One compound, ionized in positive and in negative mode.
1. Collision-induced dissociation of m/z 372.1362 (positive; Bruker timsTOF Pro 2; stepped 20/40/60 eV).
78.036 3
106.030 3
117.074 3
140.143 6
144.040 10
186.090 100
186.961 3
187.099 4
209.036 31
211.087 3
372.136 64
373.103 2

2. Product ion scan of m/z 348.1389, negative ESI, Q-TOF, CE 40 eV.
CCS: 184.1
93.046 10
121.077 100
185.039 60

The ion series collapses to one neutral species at 349.1470 from 372.1362 as [M+Na]+, 349.1462 from 348.1389 as [M-H]-.
Question: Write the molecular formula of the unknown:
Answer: C17H23N3O3S
Question: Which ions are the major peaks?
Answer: from the [M+Na]+ precursor, 209.036 C7H10N2NaO2S+; 186.090 C10H13NNaO+; 106.030 C6H4NO+
Question: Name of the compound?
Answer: N-(3-tert-butyl-2-hydroxyphenyl)-1-cyclobutyl-1H-pyrazole-4-sulfonamide
Question: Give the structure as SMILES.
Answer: CC(C)(C)c1cccc(NS(=O)(=O)c2cnn(C3CCC3)c2)c1O
